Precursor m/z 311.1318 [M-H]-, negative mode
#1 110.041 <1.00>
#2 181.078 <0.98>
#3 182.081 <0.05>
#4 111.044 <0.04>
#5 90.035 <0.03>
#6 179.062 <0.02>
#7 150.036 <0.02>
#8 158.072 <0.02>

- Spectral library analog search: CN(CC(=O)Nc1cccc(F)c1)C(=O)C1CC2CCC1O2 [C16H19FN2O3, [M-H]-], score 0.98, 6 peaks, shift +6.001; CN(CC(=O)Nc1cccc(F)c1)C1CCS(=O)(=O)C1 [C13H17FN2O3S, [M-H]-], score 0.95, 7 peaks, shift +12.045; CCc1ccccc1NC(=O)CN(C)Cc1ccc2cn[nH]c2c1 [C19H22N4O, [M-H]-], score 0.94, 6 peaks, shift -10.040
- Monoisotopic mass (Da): 312.1386
- Which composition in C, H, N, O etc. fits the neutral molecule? C17H17FN4O
- Structural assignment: c1c(F)cccc1NC(=O)CN(C)Cc1ccc2cn[nH]c2c1
- Instrument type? Bruker timsTOF Pro 2
- Collision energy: 40 eV
- Collision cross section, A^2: 173.5
